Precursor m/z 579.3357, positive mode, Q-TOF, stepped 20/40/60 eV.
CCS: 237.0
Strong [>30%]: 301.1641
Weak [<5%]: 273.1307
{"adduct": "[2M+Na]+", "formula": "C14H22N4O2", "precursor_ion": "C28H44N8NaO4+", "fragments": "301.1641 C14H22N4NaO2+"}
